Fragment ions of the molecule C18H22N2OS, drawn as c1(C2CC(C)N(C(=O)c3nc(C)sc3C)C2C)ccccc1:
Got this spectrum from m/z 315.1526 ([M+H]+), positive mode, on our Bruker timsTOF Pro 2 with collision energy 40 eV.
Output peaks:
+++ >30%: 140.017	117.071
++ 5-30%: 115.055	105.071	98.991	91.055
+ <5%: 159.118	131.086	70.995
CCS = 175.8
